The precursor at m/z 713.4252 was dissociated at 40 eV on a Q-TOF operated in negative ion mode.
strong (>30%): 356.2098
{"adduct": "[2M-H]-", "formula": "C19H27N5O2"}
